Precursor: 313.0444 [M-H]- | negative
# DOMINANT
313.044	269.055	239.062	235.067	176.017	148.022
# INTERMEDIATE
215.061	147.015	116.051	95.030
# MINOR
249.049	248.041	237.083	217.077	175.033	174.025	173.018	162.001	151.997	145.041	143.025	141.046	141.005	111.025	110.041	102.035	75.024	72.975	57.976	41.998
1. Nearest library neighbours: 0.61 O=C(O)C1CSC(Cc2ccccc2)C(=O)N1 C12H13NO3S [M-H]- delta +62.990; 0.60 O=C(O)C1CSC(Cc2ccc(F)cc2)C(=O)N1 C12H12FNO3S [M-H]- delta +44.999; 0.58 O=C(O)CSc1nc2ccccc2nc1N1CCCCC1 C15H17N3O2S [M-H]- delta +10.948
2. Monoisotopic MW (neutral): 314.0525
3. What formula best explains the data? C16H11FN2O2S
4. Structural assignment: O=C1CSC2(C(=O)Nc3ccccc32)N1c1cccc(F)c1
5. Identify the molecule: 3'-(3-fluorophenyl)-1,3-dihydrospiro(2H-indole-3,2'-[1,3]thiazolidine)-2,4'-dione
6. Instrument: Orbitrap ID-X, MSn scans merged into one pseudo-MS2
7. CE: NCE 20/30/40/60 merged
